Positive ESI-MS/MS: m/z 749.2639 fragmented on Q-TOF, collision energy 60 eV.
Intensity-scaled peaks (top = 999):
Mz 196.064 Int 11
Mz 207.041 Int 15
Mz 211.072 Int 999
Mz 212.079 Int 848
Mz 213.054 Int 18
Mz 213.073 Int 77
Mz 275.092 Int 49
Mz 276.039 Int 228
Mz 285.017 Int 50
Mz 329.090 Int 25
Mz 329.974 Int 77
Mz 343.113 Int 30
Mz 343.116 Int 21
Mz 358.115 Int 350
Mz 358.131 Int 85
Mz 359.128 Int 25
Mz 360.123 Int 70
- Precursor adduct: [2M+Na]+
- Give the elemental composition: C16H21N5O3S
- Structure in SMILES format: C1CCC(S(=O)(=O)Cc2cccc(NC(=O)Cn3cnnn3)c2)CC1
